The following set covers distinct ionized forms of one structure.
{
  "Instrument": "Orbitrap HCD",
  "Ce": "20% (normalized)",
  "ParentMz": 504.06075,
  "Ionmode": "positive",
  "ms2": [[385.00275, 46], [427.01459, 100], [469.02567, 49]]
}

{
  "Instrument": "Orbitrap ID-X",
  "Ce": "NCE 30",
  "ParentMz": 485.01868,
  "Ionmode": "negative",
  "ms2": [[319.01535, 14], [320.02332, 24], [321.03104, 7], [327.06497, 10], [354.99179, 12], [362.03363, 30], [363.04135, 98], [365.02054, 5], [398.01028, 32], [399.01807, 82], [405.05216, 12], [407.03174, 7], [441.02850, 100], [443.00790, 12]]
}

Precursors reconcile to 486.0269 from 504.06075 as [M+NH4]+, 486.0260 from 485.01868 as [M-H]-.
{"formula": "C24H16Cl2O7", "fragments": "from the [M+NH4]+ precursor, 469.02567 C24H15Cl2O6+, 427.01459 C22H13Cl2O5+, 385.00275 C20H11Cl2O4+", "class": "1-benzopyrans", "smiles": "Clc1cc2c(cc1OC(C)=O)Oc1cc(OC(C)=O)c(Cl)cc1C2c1ccccc1C(=O)O"}
